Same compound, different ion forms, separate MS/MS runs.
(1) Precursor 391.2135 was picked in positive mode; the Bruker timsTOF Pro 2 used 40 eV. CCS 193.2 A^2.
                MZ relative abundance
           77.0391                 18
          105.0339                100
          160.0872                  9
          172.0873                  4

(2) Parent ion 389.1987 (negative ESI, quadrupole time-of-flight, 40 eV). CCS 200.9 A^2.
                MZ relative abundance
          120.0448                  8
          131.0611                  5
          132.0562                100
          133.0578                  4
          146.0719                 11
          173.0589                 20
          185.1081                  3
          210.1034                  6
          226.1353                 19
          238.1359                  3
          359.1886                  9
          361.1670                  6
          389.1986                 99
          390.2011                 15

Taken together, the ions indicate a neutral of 390.2062 from 391.2135 as [M+H]+, 390.2060 from 389.1987 as [M-H]-.
Determine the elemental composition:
C23H26N4O2
Main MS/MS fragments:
from the [M-H]- precursor, 359.1886 C22H23N4O-, 226.1353 C14H16N3-, 173.0589 C11H9O2-, 146.0719 C8H8N3-, 132.0562 C7H6N3-
SMILES:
Cc1ccc(C#N)c(NC2CCOC2C2CCN(C(=O)c3ccccc3)CC2)n1
